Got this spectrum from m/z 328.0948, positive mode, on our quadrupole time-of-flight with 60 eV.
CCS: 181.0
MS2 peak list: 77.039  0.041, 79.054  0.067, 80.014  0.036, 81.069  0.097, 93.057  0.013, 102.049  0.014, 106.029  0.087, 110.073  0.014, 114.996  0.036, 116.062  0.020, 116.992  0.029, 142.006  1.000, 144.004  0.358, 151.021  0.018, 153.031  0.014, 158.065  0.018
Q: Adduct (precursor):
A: [M+H]+
Q: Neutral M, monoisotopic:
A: 327.0874
Q: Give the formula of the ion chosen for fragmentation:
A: C15H19ClNO5+
Q: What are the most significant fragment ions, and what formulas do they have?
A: 142.006 C6H5ClNO+, 106.029 C6H4NO+, 81.069 C6H9+
Q: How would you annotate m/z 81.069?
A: C6H9+
Q: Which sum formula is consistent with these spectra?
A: C15H18ClNO5
Q: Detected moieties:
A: carboxylic acid, amide, benzene ring, aryl chloride
Q: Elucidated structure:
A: CC1CC(C(=O)Nc2ccc(OCC(=O)O)c(Cl)c2)CCO1
Q: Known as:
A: 2-[2-chloro-4-(2-methyloxane-4-amido)phenoxy]acetic acid
